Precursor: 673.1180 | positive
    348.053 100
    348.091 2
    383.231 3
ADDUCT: [2M+Na]+
NEUTRAL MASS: 325.0633
FORMULA: C15H11N5O2S
INSTRUMENT: Bruker timsTOF Pro 2
COLLISION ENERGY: 40 eV
CCS: 262.1
